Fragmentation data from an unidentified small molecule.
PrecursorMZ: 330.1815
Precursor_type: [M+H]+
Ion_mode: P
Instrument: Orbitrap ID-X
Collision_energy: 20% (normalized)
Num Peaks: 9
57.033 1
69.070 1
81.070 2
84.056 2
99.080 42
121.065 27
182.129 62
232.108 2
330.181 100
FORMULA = C18H23N3O3
SMILES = O(C)c1ccccc1CC(=O)Nc1cnn(CC2CCOCC2)c1
